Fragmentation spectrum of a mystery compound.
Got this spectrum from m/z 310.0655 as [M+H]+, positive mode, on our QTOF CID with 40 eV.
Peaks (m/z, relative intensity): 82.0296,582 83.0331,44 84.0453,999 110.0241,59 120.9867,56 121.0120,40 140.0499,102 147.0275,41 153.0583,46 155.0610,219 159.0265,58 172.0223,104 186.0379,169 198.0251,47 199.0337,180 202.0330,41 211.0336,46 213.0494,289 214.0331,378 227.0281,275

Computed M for [M+H]+: 310.0655 - 1.0073 = 309.0582
Mass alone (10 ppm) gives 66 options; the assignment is C16H11N3O2S, error +3.3 ppm, RDBE 13.
Peak-by-peak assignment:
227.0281 C12H7N2OS+, loss of C4H5NO
199.0337 C11H7N2S+, loss of C5H5NO2
186.0379 C11H8NS+, loss of C5H4N2O2
172.0223 C10H6NS+, loss of C6H6N2O2
159.0265 C10H7S+, loss of C6H5N3O2
120.9867 C5HN2S+, loss of C11H11NO2
110.0241 C5H4NO2+, loss of C11H8N2S
84.0453 C4H6NO+, loss of C12H6N2OS
82.0296 C4H4NO+, loss of C12H8N2OS
Matched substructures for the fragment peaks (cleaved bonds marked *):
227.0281 *C(=O)Nc1sc(-c2ccccc2)cc1C#N
199.0337 *Nc1sc(-c2ccccc2)cc1C#N
186.0379 *c1sc(-c2ccccc2)cc1C#N
172.0223 *Nc1sc(-c2ccccc2)cc1*
Taken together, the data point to N-(3-cyano-5-phenylthiophen-2-yl)-3-methyl-1,2-oxazole-5-carboxamide (C16H11N3O2S; C(#N)c1cc(-c2ccccc2)sc1NC(=O)c1cc(C)no1).
